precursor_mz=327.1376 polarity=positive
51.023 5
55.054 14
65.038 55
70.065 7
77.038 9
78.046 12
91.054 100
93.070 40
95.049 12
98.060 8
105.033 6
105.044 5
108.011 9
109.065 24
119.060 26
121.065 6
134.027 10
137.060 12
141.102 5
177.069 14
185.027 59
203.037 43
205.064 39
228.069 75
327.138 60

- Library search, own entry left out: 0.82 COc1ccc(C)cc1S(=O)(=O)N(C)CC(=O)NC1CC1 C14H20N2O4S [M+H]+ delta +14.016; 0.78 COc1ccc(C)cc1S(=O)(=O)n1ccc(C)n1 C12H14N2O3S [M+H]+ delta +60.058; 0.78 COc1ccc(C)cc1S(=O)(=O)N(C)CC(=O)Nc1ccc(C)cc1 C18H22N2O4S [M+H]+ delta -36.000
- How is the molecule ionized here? [M+H]+
- What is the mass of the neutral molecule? 326.1300
- Formulas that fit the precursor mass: C15H19F5O2 (-0.6 ppm), C15H22N2O4S (+0.9 ppm), C15H20ClFN4O (-2.0 ppm), C8H19F5N6S (-2.7 ppm), C11H21F2N4O3P (-4.9 ppm); 29 CHNOPSFCl formulas within 5 ppm
- Top-ranked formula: C15H22N2O4S
- Note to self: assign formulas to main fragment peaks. 228.069 C10H14NO3S+; 185.027 C8H9O3S+; 91.054 C7H7+
- Total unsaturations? 6
- Please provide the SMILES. COc1ccc(C)cc1S(=O)(=O)N(C)CC(=O)N1CCCC1
- MS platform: Orbitrap ID-X, MSn scans merged into one pseudo-MS2
- Collision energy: merged NCE 20/30/40/60
